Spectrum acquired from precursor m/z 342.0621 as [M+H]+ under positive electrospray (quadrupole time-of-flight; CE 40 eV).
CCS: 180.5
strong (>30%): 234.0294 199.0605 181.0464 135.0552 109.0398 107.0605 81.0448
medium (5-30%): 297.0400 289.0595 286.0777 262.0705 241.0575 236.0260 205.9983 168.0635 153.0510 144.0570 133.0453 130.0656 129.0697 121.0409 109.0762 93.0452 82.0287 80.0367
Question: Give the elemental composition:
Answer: C15H11ClF3N3O
Question: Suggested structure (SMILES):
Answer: O=C(NC1(c2cc(C(F)(F)F)ccc2Cl)CC1)c1ccnnc1
Question: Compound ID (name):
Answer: N-{1-[2-chloro-5-(trifluoromethyl)phenyl]cyclopropyl}pyridazine-4-carboxamide
